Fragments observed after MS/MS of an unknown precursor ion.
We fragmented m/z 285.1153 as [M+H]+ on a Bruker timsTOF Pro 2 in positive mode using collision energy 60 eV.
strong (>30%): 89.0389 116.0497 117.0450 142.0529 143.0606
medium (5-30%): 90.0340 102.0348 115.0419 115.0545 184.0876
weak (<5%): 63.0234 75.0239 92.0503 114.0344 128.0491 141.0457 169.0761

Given [M+H]+, one obtains M = 285.1153 - 1.0073 = 284.1080 Da.
Mass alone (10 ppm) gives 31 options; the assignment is C15H13FN4O, error +2.4 ppm, RDBE 11.
So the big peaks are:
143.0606 C9H7N2+, loss of C6H7FN2O
142.0529 C9H6N2+, loss of C6H8FN2O
90.0340 C6H4N+, loss of C9H10FN3O
Annotated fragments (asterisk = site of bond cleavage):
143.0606 *c1ccc(-n2cccn2)cc1
142.0529 *c1ccc(-n2cccn2)cc1
Verdict: Cc1nc(C)c(F)c(Oc2ccc(-n3cccn3)cc2)n1 (formula C15H13FN4O).
